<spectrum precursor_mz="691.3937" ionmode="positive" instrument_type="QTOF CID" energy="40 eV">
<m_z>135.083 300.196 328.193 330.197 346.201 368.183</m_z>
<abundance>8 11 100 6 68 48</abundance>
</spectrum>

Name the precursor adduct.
[2M+H]+
Monoisotopic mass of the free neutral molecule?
345.1940
Based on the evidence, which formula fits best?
C20H27NO4
Structure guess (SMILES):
COc1ccc2c(c1)N(C(=O)CC1(C(=O)O)CCCCC1)CCCC2
